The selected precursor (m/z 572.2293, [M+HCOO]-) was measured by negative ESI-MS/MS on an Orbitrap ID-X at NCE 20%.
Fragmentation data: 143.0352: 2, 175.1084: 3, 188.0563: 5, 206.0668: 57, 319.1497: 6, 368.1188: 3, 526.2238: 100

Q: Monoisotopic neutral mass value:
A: 527.2326
Q: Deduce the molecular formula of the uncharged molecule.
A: C20H37N3O13
Q: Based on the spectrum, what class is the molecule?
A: Organic oxygen compounds > Organooxygen compounds > Carbohydrates and carbohydrate conjugates
Q: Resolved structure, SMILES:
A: CNC1CC(N)C(O)C(OC2OC(CO)C(O)C3OC4(OC(C(N)CO)C(O)C(O)C4O)OC23)C1O
Q: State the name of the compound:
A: hygromycin b
Q: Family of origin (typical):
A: Streptomycetaceae
